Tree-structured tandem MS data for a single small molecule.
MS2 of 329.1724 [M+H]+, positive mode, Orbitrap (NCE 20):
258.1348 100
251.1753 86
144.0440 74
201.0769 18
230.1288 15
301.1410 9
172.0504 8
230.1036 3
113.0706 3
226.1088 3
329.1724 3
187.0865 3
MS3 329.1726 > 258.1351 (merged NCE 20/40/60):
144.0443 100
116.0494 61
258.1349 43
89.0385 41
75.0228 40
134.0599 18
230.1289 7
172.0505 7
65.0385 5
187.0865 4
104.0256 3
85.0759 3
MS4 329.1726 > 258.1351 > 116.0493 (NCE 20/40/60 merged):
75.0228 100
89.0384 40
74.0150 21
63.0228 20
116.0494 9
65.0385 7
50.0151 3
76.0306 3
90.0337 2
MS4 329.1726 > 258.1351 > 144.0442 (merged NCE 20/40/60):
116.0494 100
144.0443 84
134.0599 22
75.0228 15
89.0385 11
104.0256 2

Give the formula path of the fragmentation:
C16H21N6O2+ -(C3H5NO)-> C13H16N5O+ -(C5H10N4O)-> C8H6N+
C16H21N6O2+ -(C3H5NO)-> C13H16N5O+ -(C4H10N4)-> C9H6NO+
Formula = C16H20N6O2
Smiles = CCNC(=O)N1CCN(C(=O)c2cccc(-n3ccnn3)c2)CC1
Name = N-ethyl-4-[3-(1H-1,2,3-triazol-1-yl)benzoyl]piperazine-1-carboxamide
